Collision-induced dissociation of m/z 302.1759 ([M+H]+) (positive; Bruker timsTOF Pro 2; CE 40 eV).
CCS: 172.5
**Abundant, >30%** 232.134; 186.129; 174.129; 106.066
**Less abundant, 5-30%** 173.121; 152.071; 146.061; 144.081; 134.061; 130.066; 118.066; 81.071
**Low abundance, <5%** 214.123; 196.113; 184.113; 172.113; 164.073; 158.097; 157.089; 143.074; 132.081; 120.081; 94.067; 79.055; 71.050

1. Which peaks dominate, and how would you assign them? 232.134 C14H18NO2+; 186.129 C13H16N+; 174.129 C12H16N+; 118.066 C8H8N+; 106.066 C7H8N+
2. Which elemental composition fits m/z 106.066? C7H8N+
3. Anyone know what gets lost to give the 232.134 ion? C4H6O
4. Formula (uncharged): C18H23NO3
5. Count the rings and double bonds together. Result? 8
6. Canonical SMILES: O=C(COC1CCOC1)N1CC2(CCCC2)c2ccccc21
